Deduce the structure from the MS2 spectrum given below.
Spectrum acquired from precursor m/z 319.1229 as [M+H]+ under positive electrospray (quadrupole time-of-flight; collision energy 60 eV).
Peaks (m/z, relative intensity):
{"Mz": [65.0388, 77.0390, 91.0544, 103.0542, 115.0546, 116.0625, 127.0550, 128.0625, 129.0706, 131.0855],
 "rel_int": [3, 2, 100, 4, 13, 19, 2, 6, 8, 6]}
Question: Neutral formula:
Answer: C15H18N4O2S
Question: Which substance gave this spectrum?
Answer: N-[cyclopropyl(phenyl)methyl]-2-(3-methanesulfinyl-4H-1,2,4-triazol-4-yl)acetamide
Question: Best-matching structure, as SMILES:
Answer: CS(=O)c1nncn1CC(=O)NC(c1ccccc1)C1CC1
